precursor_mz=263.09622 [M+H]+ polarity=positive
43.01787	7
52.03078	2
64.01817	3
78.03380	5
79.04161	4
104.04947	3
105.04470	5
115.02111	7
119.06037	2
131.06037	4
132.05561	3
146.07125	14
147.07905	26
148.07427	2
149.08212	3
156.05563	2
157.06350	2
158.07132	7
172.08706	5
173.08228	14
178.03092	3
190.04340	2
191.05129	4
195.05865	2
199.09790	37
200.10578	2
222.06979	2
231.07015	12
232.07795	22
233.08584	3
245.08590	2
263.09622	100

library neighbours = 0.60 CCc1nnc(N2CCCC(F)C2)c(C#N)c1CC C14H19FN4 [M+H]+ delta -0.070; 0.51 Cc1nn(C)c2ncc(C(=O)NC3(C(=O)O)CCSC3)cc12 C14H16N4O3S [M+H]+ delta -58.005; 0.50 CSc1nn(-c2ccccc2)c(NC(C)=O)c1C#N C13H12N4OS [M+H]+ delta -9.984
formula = C12H14N4OS
fragments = 232.07795 C11H12N4S+, 231.07015 C11H11N4S+, 199.09790 C11H11N4+, 115.02111 C5H7OS+, 105.04470 C6H5N2+, 79.04161 C5H5N+, 78.03380 C5H4N+, 43.01787 C2H3O+
class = Pyrimidines and pyrimidine derivatives
smiles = CC1=C(CCO)SC2=Nc3nc(C)ncc3CN21
name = Thiochrome
instrument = Orbitrap ID-X, MSn scans merged into one pseudo-MS2
collision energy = NCE 20/40/60 merged
